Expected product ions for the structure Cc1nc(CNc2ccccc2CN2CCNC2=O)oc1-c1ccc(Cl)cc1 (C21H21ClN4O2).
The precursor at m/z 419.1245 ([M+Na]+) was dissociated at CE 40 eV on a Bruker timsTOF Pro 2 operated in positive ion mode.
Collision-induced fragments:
strong (>30%): 107.0216 [C3H4N2NaO+] 213.0866 419.1238 [C21H21ClN4NaO2+]
medium (5-30%): 226.0929 [C11H13N3NaO+]
weak (<5%): 212.0772 225.0443 225.0494 226.0975 [C13H12N3O+] 243.0645 255.0615 256.0633
